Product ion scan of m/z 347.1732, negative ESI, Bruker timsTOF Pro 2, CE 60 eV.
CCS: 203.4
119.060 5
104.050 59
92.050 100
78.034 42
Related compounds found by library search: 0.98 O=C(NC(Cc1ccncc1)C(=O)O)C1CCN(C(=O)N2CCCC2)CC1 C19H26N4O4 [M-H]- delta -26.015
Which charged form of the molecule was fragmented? [M-H]-
Write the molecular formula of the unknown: C17H24N4O4
Structure, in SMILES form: CN(C)C(=O)N1CCC(C(=O)NC(Cc2ccncc2)C(=O)O)CC1
Chemical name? 2-{[1-(dimethylcarbamoyl)piperidin-4-yl]formamido}-3-(pyridin-4-yl)propanoic acid
